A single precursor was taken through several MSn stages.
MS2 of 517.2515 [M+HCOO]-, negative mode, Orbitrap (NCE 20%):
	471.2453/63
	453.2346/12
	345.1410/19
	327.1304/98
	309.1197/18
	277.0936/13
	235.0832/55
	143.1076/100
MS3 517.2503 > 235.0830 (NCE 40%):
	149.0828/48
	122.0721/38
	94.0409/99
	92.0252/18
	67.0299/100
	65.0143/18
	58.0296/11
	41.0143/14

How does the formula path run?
C22H37N4O10- -(C12H26O7)-> C10H11N4O3-
Question: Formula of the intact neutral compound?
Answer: C21H36N4O8
Question: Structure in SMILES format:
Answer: CCCCCCCC(=O)OCC(O)C(OC)C1OC(C(=O)O)=CC(N=C(N)N)C1NC(C)=O
Question: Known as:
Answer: Laninamivir octanoate
